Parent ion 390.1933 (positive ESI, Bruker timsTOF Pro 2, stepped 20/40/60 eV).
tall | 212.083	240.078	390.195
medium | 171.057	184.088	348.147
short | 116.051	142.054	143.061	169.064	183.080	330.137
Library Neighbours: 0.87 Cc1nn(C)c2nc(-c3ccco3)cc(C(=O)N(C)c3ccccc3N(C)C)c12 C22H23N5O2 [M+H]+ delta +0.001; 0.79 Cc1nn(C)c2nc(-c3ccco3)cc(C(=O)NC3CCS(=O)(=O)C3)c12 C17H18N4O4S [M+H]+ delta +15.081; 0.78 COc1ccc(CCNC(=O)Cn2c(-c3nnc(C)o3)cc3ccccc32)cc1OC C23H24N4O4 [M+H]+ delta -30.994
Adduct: [M+H]+
Candidate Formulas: C14H25ClFN9O (+1.4 ppm), C13H25FN9O2P (+1.9 ppm), C22H23N5O2 (+2.2 ppm), C13H29ClFN5O5 (+4.9 ppm), C17H29FN3O4P (-5.0 ppm); 75 CHNOPSFCl formulas within 10 ppm
Formula: C22H23N5O2
Fragments: 348.147 C19H18N5O2+, 330.137 C19H16N5O+, 240.078 C13H10N3O2+, 212.083 C12H10N3O+, 184.088 C11H10N3+, 143.061 C9H7N2+, 116.051 C8H6N+
Rdbe: 14
Smiles: Cc1nn(C)c2nc(-c3ccco3)cc(C(=O)N(Cc3ccccn3)C(C)C)c12
Name: 6-(furan-2-yl)-1,3-dimethyl-N-(propan-2-yl)-N-[(pyridin-2-yl)methyl]-1H-pyrazolo[3,4-b]pyridine-4-carboxamide
